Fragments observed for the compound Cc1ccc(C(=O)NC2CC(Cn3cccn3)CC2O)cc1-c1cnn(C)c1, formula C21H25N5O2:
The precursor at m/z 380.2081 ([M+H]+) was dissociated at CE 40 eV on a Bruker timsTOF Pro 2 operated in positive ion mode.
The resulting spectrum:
Large [above 30% of base peak]	199.088 [C12H11N2O+]
Medium [5-30%]	171.092 [C11H11N2+] / 144.082 [C10H10N+] / 156.069 [C10H8N2+]
Small [below 5%]	79.055 [C6H7+] / 130.066 [C9H8N+] / 173.109 [C11H13N2+] / 77.040 [C6H5+] / 154.066 [C11H8N+]
Collision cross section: 201.1
